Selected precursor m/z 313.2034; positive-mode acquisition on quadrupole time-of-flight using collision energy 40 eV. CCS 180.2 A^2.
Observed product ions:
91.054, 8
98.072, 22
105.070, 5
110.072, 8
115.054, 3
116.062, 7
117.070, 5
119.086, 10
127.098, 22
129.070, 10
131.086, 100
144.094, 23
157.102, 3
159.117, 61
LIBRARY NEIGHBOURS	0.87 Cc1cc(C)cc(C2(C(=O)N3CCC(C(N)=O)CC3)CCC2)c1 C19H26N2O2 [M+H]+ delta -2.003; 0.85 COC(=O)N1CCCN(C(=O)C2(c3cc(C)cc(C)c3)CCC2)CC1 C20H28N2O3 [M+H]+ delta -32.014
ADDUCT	[M+H]+
NEUTRAL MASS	312.1950
FORMULA	C18H24N4O
GROUPS	amide, benzene ring
NAME	1-(3,5-dimethylphenyl)-N-[(4-ethyl-4H-1,2,4-triazol-3-yl)methyl]cyclobutane-1-carboxamide
SMILES	C(C)n1cnnc1CNC(=O)C1(c2cc(C)cc(C)c2)CCC1
